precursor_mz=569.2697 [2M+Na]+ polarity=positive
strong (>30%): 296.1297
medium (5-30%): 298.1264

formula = C13H23NO3S
precursor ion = C26H46N2NaO6S2+
fragments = 296.1297 C13H23NNaO3S+
instrument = Bruker timsTOF Pro 2
collision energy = 20/40/60 eV combined
ccs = 232.3
